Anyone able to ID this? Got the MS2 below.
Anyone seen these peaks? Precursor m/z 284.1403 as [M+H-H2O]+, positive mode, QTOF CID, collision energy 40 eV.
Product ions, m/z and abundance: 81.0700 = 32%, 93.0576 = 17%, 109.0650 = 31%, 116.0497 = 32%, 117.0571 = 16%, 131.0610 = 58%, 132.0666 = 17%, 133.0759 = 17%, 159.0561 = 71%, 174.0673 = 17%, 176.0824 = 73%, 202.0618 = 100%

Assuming [M+H-H2O]+, what neutral mass results? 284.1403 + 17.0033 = 301.1436 Da.
Of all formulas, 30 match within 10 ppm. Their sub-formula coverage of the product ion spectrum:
C9H19N9OS +0.9 ppm, 96%
C14H24NO4P -2.3 ppm, 96%
C16H19N3O3 +3.1 ppm, 96%
Equal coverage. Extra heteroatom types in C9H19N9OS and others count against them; C16H19N3O3 stands (+3.1 ppm, RDBE 9).
The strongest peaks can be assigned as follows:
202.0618 C10H8N3O2+, loss of C6H10
176.0824 C9H10N3O+, loss of C7H8O
174.0673 C9H8N3O+, loss of C7H10O
159.0561 C9H7N2O+, loss of C7H11NO
131.0610 C8H7N2+, loss of C8H11NO2
116.0497 C8H6N+, loss of C8H12N2O2
109.0650 C7H9O+, loss of C9H9N3O
93.0576 C6H7N+, loss of C10H11N2O2
81.0700 C6H9+, loss of C10H9N3O2
Taken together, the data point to O=C(CC1(O)CCCC1)Nc1cccc(-n2cc[nH]c2=O)c1 (C16H19N3O3).
Isomers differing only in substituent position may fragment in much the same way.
